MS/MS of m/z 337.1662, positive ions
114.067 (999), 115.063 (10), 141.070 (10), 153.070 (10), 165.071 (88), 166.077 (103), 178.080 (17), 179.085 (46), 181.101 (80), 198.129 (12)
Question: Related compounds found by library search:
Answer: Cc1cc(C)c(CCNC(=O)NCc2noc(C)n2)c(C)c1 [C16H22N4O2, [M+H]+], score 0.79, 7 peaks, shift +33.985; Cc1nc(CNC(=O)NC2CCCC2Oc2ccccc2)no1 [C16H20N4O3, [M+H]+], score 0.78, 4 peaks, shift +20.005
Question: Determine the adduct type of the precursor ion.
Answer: [M+H]+
Question: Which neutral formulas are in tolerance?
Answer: C12H25F4N2O2P (-0.2 ppm), C19H20N4O2 (+0.9 ppm), C18H25ClN2O2 (-4.6 ppm), C12H17FN10O (+5.5 ppm); 44 CHNOPSFCl formulas within 10 ppm
Question: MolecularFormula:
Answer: C19H20N4O2
Question: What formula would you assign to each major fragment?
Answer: 166.077 C13H10+; 165.071 C13H9+; 114.067 C4H8N3O+
Question: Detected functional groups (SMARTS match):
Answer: urea; benzene ring
Question: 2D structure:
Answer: n1c(CNC(=O)NCCc2cccc(-c3ccccc3)c2)noc1C
Question: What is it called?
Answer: 1-(2-{[1,1'-biphenyl]-3-yl}ethyl)-3-[(5-methyl-1,2,4-oxadiazol-3-yl)methyl]urea
Question: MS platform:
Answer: Bruker timsTOF Pro 2
Question: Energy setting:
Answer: stepped 20/40/60 eV
Question: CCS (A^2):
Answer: 171.9
